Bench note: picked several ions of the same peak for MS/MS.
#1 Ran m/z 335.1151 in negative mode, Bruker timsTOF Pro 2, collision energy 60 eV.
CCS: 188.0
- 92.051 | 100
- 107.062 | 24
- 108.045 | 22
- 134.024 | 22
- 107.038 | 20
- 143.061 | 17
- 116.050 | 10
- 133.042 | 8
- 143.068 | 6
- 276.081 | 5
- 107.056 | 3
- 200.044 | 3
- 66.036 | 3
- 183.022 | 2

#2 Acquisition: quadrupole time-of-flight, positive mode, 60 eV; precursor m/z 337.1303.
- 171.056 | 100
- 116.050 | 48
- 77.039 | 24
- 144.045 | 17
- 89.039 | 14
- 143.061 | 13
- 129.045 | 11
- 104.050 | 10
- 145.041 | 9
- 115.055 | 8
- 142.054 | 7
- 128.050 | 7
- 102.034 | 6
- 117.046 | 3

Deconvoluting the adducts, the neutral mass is 336.1224 from 335.1151 as [M-H]-; 336.1230 from 337.1303 as [M+H]+.
Question: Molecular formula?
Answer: C18H16N4O3
Question: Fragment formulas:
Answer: from the [M+H]+ precursor, 171.056 C10H7N2O+, 143.061 C9H7N2+, 104.050 C7H6N+, 89.039 C7H5+, 77.039 C6H5+
Question: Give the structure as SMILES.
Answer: NC(=O)COc1cccc(NC(=O)c2cnn(-c3ccccc3)c2)c1
